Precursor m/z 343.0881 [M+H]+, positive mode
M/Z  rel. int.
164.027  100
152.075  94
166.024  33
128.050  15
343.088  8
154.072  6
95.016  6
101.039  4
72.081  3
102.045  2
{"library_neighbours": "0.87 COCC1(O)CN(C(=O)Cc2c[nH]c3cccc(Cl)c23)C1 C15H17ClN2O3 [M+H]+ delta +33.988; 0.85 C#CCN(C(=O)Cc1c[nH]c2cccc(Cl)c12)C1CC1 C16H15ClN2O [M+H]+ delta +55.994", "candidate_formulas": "C15H19ClN2O3S (+1.0 ppm), C15H19ClF4S (-7.0 ppm), C9H17F2N6O2PS (-9.1 ppm); 104 CHNOPSFCl formulas within 10 ppm", "formula": "C15H19ClN2O3S", "fragments": "164.027 C9H7ClN+, 152.075 C5H14NO2S+, 128.050 C9H6N+, 101.039 C8H5+, 95.016 C2H7O2S+", "smiles": "CC(CS(C)(=O)=O)N(C)C(=O)Cc1c[nH]c2cc(Cl)ccc12", "instrument": "Bruker timsTOF Pro 2", "collision_energy": "20/40/60 eV combined", "ccs": "177.4"}
